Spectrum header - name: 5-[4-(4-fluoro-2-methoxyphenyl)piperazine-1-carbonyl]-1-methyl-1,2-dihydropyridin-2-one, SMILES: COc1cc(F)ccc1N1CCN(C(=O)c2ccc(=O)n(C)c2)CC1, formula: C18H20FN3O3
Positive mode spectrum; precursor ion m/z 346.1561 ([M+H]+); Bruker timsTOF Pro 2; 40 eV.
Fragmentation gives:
Abundant, above 30% of base peak at m/z 136.040.
Less abundant, 5-30% at m/z 95.013,108.045.
CCS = 188.2
